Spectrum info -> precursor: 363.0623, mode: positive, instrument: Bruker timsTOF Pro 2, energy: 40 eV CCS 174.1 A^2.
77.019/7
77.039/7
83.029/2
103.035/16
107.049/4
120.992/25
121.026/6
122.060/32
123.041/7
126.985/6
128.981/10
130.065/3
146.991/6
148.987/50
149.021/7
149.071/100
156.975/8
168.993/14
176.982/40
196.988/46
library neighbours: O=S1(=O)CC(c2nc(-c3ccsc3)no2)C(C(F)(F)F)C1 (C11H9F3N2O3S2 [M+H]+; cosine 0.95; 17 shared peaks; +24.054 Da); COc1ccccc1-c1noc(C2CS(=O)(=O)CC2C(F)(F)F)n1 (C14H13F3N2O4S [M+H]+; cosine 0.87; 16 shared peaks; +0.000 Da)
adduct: [M+H]+
formula: C14H13F3N2O4S
fragments: 168.993 C5H4F3OS+, 149.071 C8H9N2O+, 120.992 C4H3F2S+, 103.035 C5H5F2+, 77.039 C6H5+
diagnostic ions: 77.039 = phenyl
smiles: COc1ccc(-c2noc(C3CS(=O)(=O)CC3C(F)(F)F)n2)cc1
